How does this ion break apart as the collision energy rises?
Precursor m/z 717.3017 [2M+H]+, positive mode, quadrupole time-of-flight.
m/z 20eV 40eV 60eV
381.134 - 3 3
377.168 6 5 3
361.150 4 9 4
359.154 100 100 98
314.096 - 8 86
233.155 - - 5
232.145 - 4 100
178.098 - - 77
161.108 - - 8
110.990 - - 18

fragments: 314.096 C16H16N3O2S+; 232.145 C13H18N3O+; 178.098 C9H12N3O+; 110.990 C5H3OS+
formula: C18H22N4O2S
smiles: CN(C)C(=O)c1ccc(N2CCC(NC(=O)c3cccs3)CC2)nc1
